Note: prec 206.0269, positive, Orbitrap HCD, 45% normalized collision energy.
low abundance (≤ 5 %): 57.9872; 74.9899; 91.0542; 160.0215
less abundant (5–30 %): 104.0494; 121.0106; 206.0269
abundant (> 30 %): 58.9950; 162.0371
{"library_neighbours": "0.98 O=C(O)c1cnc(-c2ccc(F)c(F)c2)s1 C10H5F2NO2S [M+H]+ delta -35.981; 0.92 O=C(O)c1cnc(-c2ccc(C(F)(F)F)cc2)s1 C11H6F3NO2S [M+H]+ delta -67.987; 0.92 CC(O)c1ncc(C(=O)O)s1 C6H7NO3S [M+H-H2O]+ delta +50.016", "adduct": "[M+H]+", "candidate_formulas": "C10H7NO2S (-0.6 ppm), C4H6F3NO5 (-0.9 ppm), C8HF2N5 (-1.8 ppm), C5H8ClN5S (+3.6 ppm); 5 CHNOPSFCl formulas within 5 ppm", "formula": "C10H7NO2S", "precursor_ion": "C10H8NO2S+", "fragments": "162.0371 C9H8NS+; 160.0215 C9H6NS+", "neutral_losses": "CO2 (carbon dioxide) to 162.0371; CH2O2 (formic acid (or H2O + CO)) to 160.0215", "smiles": "O=C(O)c1cnc(-c2ccccc2)s1"}
